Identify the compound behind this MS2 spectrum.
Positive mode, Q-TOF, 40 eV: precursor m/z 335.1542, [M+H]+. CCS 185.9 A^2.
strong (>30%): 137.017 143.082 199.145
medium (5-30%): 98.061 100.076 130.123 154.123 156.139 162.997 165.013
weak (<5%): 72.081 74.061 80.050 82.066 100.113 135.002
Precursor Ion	C16H23N4O2S+
Fragments	199.145 C10H19N2O2+; 143.082 C6H11N2O2+; 137.017 C6H5N2S+
Diagnostic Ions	100.076 = methylene-morpholinium
Formula	C16H22N4O2S
Smiles	CC(C)CN1CCOC(CNC(=O)c2nc3cccnc3s2)C1
